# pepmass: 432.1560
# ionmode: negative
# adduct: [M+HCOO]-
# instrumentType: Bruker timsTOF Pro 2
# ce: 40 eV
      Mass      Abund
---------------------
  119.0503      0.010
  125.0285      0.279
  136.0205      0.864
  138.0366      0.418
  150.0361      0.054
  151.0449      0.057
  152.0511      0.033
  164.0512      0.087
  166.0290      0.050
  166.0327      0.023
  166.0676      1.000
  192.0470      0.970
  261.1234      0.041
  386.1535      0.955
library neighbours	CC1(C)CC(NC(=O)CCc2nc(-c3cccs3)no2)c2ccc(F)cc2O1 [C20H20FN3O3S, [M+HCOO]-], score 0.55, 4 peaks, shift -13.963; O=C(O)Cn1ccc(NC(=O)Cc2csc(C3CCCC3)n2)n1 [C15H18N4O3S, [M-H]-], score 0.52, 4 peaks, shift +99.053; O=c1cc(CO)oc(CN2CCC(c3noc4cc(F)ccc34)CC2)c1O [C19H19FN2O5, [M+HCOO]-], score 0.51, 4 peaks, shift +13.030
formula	C20H22FN3O4
fragments	386.1535 C20H21FN3O4-, 192.0470 C10H7FNO2-, 166.0676 C9H9FNO-, 164.0512 C9H7FNO-, 151.0449 C8H6FNO-, 138.0366 C7H5FNO-, 136.0205 C7H3FNO-, 125.0285 C6H4FNO-
smiles	O=C(CN1CCOc2cc(F)ccc21)NC1CCN(C(=O)c2ccco2)CC1
name	2-(7-fluoro-3,4-dihydro-2H-1,4-benzoxazin-4-yl)-N-[1-(furan-2-carbonyl)piperidin-4-yl]acetamide
